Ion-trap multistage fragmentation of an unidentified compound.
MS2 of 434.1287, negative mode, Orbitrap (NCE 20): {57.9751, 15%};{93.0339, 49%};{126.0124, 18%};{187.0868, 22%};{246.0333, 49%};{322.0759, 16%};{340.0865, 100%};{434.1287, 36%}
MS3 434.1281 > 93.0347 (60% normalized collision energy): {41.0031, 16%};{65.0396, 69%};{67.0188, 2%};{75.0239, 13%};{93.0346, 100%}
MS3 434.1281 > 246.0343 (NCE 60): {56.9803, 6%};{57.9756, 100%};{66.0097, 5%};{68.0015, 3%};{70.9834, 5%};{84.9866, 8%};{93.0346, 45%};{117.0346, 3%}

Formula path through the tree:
C22H20N5O3S- -(C16H15N5O2S)-> C6H5O-
C22H20N5O3S- -(C11H12N2O)-> C11H8N3O2S-
What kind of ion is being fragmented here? [M-H]-
What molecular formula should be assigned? C22H21N5O3S
Please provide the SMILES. Cc1c(C(=O)CSc2n[nH]c(COc3ccccc3)n2)c(=O)n(-c2ccccc2)n1C
